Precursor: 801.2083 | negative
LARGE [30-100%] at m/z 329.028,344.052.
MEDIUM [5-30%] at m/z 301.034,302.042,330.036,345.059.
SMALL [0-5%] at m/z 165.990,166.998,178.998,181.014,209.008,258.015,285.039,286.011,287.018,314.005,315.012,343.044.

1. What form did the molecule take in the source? [M-H]-
2. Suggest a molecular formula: C34H42O22
3. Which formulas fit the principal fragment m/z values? 344.052 C17H12O8-, 330.036 C16H10O8-, 329.028 C16H9O8-
4. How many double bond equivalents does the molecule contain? 14
5. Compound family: Phenylpropanoids and polyketides > Flavonoids > Flavonoid glycosides
6. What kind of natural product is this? Shikimates and Phenylpropanoids > Flavonoids > Flavonols
7. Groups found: phenol; alcohol; methoxy; glycoside; benzene ring
8. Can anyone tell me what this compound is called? 3-O-[b-D-Apiofuranosyl-(1-2)-[b-D-glucopyranosyl-(
9. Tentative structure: c1(-c2oc3cc(O)c(OC)c(O)c3c(=O)c2OC2OC(COC3OC(CO)C(O)C(O)C3O)C(O)C(O)C2OC2OCC(O)(CO)C2O)ccc(O)c(OC)c1
10. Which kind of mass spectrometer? Orbitrap ID-X
11. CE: NCE 45%
